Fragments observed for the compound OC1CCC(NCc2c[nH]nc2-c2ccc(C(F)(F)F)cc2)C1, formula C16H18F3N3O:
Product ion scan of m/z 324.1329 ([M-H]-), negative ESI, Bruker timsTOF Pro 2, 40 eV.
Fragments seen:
# Minor, 0-5%
195.043, 203.042
# Moderate, 5-30%
223.049, 225.064
# Major, 30-100%
211.049, 224.057, 324.133
Ion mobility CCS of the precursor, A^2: 188.2
